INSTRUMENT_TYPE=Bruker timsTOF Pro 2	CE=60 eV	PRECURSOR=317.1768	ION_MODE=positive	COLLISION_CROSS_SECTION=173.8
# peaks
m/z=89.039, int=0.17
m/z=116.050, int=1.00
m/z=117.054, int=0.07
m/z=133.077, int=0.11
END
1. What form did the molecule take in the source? [M+H]+
2. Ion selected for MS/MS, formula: C20H21N4+
3. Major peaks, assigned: 133.077 C8H9N2+; 116.050 C8H6N+; 89.039 C7H5+
4. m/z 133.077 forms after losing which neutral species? C12H12N2
5. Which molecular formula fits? C20H20N4
6. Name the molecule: 4-{[2-(5-methyl-1H-1,3-benzodiazol-2-yl)pyrrolidin-1-yl]methyl}benzonitrile
7. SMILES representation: Cc1ccc2[nH]c(C3CCCN3Cc3ccc(C#N)cc3)nc2c1
